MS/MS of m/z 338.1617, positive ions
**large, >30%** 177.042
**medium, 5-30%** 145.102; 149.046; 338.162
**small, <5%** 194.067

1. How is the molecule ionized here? [M+H]+
2. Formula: C18H19N5O2
3. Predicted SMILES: CC1(C)CN(C(=O)Cn2ncn3nccc3c2=O)C1c1ccccc1
4. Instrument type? Bruker timsTOF Pro 2
5. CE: 20 eV
6. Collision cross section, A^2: 251.5
